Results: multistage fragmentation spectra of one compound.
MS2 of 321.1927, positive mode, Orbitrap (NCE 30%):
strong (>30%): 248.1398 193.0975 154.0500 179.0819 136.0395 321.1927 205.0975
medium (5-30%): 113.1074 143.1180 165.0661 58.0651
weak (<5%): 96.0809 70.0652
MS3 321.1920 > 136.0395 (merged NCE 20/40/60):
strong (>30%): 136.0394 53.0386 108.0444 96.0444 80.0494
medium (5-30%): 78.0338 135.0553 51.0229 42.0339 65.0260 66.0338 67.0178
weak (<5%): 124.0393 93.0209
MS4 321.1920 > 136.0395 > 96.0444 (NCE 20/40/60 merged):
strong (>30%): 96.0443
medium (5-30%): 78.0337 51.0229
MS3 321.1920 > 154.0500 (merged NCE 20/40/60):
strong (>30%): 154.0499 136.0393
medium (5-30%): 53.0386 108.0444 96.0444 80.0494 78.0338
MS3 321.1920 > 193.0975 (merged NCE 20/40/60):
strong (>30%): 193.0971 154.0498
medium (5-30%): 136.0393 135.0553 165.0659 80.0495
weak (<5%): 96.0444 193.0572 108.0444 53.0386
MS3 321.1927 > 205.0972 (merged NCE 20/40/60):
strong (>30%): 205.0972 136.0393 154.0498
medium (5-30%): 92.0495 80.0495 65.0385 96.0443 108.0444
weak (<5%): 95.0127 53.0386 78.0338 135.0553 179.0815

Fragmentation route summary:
C16H25N4O3+ -(C9H19N3O)-> C7H6NO2+ -(C2O)-> C5H6NO+
C16H25N4O3+ -(C6H12N2O)-> C10H13N2O2+
C16H25N4O3+ -(C5H12N2O)-> C11H13N2O2+
{"adduct": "[M+H]+", "formula": "C16H24N4O3", "smiles": "CCNC(=O)CN1CCCN(C(=O)c2cccn(C)c2=O)CC1"}
